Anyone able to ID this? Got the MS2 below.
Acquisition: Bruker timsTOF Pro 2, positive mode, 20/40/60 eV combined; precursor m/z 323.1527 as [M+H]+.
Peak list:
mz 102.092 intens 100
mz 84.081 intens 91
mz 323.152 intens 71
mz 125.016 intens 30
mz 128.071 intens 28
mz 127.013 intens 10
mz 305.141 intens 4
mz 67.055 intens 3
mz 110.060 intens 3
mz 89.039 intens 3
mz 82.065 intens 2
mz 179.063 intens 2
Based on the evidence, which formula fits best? C17H23ClN2O2
Inferred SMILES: C1CC(NC(=O)N2CCC(O)CC2)CC1c1cccc(Cl)c1
So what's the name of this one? N-[3-(3-chlorophenyl)cyclopentyl]-4-hydroxypiperidine-1-carboxamide
